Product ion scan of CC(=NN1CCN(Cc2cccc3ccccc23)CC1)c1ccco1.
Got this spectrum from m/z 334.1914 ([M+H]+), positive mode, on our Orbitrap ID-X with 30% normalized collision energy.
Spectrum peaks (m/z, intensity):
FAINT [0-5%] | 110.060, 165.113, 168.081, 184.112
MODERATE [5-30%] | 72.080, 182.096
INTENSE [30-100%] | 141.069, 225.139
